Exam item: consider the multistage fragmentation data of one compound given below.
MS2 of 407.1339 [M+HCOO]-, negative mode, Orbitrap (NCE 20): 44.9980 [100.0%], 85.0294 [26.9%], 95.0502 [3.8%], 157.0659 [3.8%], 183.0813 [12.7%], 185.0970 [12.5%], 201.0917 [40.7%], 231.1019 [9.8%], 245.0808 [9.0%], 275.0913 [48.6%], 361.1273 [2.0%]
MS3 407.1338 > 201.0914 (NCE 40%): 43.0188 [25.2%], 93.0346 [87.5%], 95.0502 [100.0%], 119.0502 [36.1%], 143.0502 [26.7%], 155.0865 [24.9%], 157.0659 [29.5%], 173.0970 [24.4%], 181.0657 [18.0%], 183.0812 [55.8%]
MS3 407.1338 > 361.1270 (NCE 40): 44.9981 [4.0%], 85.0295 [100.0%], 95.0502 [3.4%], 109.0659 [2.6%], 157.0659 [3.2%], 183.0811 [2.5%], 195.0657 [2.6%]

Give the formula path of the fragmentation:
C20H23O9- -(C7H10O7)-> C13H13O2-
C20H23O9- -(CH2O2)-> C19H21O7-
{"formula": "C19H22O7", "smiles": "C=C(C)C(=O)OC1C(O)C(C=O)=CCCC(CO)=CC2OC(=O)C(=C)C21", "name": "Deacetylorientalide"}
